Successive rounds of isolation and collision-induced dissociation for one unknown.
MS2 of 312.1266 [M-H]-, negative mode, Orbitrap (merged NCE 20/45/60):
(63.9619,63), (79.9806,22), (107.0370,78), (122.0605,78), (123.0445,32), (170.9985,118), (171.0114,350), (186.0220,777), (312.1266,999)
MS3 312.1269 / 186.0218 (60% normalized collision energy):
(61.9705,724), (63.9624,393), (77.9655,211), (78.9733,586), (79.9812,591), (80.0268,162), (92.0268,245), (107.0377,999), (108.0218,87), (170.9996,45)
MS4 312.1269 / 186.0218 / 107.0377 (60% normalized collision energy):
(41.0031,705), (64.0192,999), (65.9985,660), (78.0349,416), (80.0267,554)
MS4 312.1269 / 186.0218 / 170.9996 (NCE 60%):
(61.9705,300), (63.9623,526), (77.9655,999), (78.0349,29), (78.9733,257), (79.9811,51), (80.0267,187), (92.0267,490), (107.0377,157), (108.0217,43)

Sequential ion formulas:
C15H22NO4S-, minus C8H14O gives C7H8NO3S-, minus CH3 gives C6H5NO3S-
FORMULA: C15H23NO4S
SMILES: COc1cccc(S(=O)(=O)NCC(O)C2CCCCC2)c1
